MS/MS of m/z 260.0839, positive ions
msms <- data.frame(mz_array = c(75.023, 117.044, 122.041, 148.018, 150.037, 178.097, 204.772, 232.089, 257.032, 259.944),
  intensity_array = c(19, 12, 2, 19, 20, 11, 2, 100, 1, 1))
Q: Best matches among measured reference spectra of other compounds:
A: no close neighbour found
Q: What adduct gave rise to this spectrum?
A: [M+H-CH3OH]+
Q: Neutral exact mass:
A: 291.1019
Q: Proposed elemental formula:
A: C14H14FN3O3
Q: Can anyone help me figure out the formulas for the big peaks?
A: 232.089 C12H11FN3O+, 75.023 C6H3+
Q: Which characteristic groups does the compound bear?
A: ester, methoxy, aniline nitrogen, benzene ring, aryl fluoride
Q: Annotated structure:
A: COC(=O)c1c(F)cccc1NCc1nnc(C2CC2)o1
Q: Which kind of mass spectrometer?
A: Bruker timsTOF Pro 2
Q: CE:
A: 20/40/60 eV combined
